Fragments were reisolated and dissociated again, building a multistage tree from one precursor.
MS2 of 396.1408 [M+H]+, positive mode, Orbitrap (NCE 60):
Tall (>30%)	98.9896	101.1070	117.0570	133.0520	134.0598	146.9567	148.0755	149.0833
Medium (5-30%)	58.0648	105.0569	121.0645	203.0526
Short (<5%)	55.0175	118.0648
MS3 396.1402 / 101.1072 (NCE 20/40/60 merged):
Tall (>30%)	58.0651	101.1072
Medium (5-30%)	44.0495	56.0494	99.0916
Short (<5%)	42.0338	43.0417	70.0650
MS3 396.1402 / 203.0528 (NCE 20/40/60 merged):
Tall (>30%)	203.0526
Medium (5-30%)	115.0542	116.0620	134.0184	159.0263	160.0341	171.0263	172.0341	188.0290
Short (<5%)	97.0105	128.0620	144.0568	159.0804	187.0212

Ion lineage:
C18H26N3O3S2+, minus C13H13NO3S2 gives C5H13N2+
Formula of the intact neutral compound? C18H25N3O3S2
What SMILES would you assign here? COc1ccc(C(CNS(=O)(=O)c2cccs2)N2CCN(C)CC2)cc1
